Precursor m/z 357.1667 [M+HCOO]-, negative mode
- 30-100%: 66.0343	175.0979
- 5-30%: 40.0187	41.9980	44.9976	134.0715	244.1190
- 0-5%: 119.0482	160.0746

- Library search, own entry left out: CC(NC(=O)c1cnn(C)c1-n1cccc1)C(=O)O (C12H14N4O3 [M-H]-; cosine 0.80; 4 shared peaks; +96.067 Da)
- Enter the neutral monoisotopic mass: 312.1699
- Possible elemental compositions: C21H22F2 (-1.5 ppm), C10H25ClN6O3 (+2.7 ppm), C16H28N2S2 (-2.9 ppm), C9H25N6O4P (+3.2 ppm), C16H20N6O (-4.4 ppm); 13 CHNOPSFCl formulas within 5 ppm
- From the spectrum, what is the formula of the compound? C16H20N6O
- Loss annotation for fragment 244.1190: C5H7NO2
- Detected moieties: amide, pyrazole
- Write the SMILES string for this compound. n1c(C)c(-c2cc(C(=O)NCCn3cccc3)[nH]n2)c(C)n1C
- MS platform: Orbitrap ID-X
- Energy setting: 60% (normalized)
